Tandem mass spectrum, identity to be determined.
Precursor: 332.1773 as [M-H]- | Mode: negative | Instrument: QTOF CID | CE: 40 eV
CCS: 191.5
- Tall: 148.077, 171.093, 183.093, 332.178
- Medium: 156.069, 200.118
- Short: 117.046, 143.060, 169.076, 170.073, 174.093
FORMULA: C21H23N3O
SMILES: C1CC(c2nc3ccccc3[nH]2)CCN1C(=O)c1ccc(C)cc1C
